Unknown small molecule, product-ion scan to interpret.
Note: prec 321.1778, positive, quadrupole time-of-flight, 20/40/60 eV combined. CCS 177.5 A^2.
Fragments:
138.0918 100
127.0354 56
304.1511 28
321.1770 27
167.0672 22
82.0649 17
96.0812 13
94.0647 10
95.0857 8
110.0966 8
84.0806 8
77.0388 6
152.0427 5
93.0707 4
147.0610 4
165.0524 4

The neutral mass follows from [M+H]+ as 321.1778 - 1.0073 = 320.1705 Da.
Elemental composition C18H22F2N2O (+1.6 ppm, RDBE 8), picked from 25 formulas within 10 ppm.
So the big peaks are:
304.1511 C18H20F2NO+, loss of ammonia (H3N)
167.0672 C10H9F2+, loss of C8H14N2O
138.0918 C8H12NO+, loss of C10H11F2N
127.0354 C7H5F2+, loss of C11H18N2O
96.0812 C6H10N+, loss of C12H13F2NO
94.0647 C6H8N+, loss of C12H15F2NO
82.0649 C5H8N+, loss of C13H15F2NO
Observed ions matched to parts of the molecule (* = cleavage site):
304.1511 *C(=O)CCC(NC1CC(c2cc(F)cc(F)c2)C1)C1(*)CCC1
167.0672 *C1CC(c2cc(F)cc(F)c2)C1
138.0918 *C1CCC(=O)NC12CCC2
127.0354 *C(*)c1cc(F)cc(F)c1
Taken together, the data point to 9-{[3-(3,5-difluorophenyl)cyclobutyl]amino}-5-azaspiro[3.5]nonan-6-one (C18H22F2N2O; Fc1cc(F)cc(C2CC(NC3CCC(=O)NC34CCC4)C2)c1).
